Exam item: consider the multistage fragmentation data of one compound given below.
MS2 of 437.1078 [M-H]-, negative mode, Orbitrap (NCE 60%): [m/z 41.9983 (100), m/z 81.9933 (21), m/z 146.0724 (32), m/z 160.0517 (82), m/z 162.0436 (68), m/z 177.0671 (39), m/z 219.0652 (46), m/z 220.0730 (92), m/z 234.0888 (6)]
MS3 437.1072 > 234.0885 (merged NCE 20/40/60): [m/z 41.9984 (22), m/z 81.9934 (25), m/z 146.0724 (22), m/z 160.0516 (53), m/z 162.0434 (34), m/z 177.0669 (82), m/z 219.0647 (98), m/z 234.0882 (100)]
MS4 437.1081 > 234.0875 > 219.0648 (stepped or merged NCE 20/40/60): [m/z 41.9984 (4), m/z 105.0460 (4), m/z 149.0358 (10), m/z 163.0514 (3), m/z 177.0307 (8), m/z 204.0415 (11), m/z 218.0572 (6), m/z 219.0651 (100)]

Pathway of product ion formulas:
C19H16F3N4O5- -(C8H4F3NO2)-> C11H12N3O3- -(CH3)-> C10H9N3O3-
Give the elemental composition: C19H17F3N4O5. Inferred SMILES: COc1c(C)cnc2c1c(=O)n(CC(=O)Nc1ccc(OC(F)(F)F)cc1)c(=O)n2C.
